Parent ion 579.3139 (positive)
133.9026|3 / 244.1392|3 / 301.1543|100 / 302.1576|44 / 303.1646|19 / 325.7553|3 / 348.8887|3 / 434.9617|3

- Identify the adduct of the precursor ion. [2M+Na]+
- Elemental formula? C15H22N2O3
- Instrument: Bruker timsTOF Pro 2
- Which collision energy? 20 eV
- Collision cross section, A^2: 234.1
